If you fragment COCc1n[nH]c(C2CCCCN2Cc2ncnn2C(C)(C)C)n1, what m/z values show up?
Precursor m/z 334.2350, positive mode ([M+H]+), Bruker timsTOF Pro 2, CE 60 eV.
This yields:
80.052	415
96.082	999
108.082	288
120.082	369
133.064	327
134.072	466
148.088	634
165.115	915
